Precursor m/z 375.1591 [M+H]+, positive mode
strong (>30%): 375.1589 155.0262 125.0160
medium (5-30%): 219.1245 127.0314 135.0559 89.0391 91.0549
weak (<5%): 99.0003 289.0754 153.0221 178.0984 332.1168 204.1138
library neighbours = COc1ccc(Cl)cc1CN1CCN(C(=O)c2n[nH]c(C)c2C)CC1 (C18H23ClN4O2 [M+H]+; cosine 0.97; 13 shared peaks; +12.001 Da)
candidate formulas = C11H21F3N6O5 (-1.9 ppm), C19H23ClN4O2 (+2.3 ppm), C14H21ClF2N8 (-7.4 ppm); 102 CHNOPSFCl formulas within 10 ppm
formula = C19H23ClN4O2
diagnostic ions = 125.0160 = chlorobenzyl; 91.0549 = benzyl/tropylium
smiles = COc1ccc(Cl)cc1CN1CCN(C(=O)c2n[nH]c3c2CCC3)CC1
instrument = Bruker timsTOF Pro 2
collision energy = stepped 20/40/60 eV
ccs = 194.7
